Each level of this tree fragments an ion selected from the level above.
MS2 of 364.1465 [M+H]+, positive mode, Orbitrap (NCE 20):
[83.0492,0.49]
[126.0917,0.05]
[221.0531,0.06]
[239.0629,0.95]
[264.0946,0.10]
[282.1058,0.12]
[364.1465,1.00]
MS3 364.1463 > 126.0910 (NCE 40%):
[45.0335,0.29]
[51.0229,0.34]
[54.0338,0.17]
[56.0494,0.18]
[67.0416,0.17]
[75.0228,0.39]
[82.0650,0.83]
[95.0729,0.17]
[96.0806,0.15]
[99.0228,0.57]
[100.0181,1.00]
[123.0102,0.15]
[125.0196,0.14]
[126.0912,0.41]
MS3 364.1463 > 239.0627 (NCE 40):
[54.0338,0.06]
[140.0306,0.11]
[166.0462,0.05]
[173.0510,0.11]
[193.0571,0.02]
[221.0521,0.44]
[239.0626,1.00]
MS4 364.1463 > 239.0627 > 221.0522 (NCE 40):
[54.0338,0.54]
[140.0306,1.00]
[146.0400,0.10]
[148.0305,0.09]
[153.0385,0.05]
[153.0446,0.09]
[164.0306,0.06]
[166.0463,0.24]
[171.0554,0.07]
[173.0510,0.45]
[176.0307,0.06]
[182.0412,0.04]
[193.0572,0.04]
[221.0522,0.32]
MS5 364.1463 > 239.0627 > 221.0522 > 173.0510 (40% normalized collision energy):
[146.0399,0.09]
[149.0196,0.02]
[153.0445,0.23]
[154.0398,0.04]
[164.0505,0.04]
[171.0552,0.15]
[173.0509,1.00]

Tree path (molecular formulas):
C18H20F2N3O3+ -(C11H8F2N2O2)-> C7H12NO+
1. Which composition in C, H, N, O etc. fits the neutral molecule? C18H19F2N3O3
2. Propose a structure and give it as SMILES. Cc1cn(-c2c(F)cccc2F)nc1C(=O)N1CCOCC12CCOC2
